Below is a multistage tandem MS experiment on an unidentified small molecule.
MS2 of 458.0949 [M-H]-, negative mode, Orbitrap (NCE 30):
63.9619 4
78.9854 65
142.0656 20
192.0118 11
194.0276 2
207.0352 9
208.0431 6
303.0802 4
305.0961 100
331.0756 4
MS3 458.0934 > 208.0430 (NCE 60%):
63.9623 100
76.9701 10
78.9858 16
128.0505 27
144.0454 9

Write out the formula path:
C22H21ClN3O4S- -(C12H11ClN2O2)-> C10H10NO2S-
1. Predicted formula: C22H22ClN3O4S
2. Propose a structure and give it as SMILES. O=C(CS(=O)(=O)c1cn(CC(=O)N2CCCC2)c2ccccc12)Nc1cccc(Cl)c1
